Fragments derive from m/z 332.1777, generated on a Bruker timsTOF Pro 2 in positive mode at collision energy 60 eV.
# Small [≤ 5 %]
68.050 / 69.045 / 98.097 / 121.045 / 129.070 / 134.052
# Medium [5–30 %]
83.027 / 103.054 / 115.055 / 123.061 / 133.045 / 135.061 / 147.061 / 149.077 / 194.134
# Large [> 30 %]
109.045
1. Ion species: [M+H]+
2. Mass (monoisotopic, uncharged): 331.1696
3. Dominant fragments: 149.077 C10H10F+, 135.061 C9H8F+, 109.045 C7H6F+
4. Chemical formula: C18H22FN3O2
5. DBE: 9
6. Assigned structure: Cc1noc(CCC(=O)N2CCCC(c3ccc(F)cc3)CC2)n1
